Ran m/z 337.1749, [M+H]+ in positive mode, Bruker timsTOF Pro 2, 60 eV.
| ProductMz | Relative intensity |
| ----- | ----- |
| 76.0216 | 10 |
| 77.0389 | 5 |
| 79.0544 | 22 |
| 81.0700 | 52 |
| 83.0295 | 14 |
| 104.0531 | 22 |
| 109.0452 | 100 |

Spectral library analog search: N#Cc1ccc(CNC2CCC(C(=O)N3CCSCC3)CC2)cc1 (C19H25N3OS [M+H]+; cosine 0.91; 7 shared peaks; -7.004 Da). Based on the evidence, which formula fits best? C18H25FN2OS. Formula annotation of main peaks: 109.0452 C7H6F+, 104.0531 C4H10NS+, 81.0700 C6H9+, 79.0544 C6H7+, 76.0216 C2H6NS+. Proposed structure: O=C(C1CCC(NCc2cccc(F)c2)CC1)N1CCSCC1.
